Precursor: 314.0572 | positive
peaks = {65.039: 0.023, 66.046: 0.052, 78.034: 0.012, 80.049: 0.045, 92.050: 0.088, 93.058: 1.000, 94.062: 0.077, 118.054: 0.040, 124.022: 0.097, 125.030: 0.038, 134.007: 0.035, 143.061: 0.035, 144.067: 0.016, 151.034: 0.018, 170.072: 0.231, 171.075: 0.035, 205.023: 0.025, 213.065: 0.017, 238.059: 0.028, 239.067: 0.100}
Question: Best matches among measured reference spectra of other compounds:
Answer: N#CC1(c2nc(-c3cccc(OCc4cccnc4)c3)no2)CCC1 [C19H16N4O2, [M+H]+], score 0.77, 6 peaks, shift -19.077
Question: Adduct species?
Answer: [M+H]+
Question: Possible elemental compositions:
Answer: C13H10F3N3OS (+0.8 ppm), C16H12NO4P (-1.5 ppm), C9H12N7O2PS (-3.7 ppm), C9H13ClFN3O6 (+7.1 ppm); 70 CHNOPSFCl formulas within 10 ppm
Question: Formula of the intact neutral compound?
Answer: C13H10F3N3OS
Question: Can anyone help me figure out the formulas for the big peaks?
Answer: 125.030 C6H7NS+; 124.022 C6H6NS+; 92.050 C6H6N+
Question: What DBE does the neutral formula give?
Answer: 9
Question: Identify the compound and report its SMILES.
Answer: CC(=O)Nc1ccc(Sc2nccc(C(F)(F)F)n2)cc1
Question: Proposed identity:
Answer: N-(4-{[4-(trifluoromethyl)pyrimidin-2-yl]sulfanyl}phenyl)acetamide
Question: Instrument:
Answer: Bruker timsTOF Pro 2
Question: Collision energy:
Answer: 60 eV
Question: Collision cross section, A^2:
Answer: 169.1
